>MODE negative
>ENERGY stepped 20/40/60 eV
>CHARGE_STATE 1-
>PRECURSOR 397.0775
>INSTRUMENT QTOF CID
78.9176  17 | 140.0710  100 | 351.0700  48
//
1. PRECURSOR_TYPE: [M+HCOO]-
2. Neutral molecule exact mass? 352.0786
3. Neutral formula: C16H21BrN2O2
4. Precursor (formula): C17H22BrN2O4-
5. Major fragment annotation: 351.0700 C16H20BrN2O2-; 140.0710 C7H10NO2-; 78.9176 Br-
6. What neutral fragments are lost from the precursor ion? CH2O2 (formic acid from the adduct) to 351.0700
7. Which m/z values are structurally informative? 78.9176 = bromide
8. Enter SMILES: O=C(NC1CCCCC1O)NC1CC1c1ccc(Br)cc1
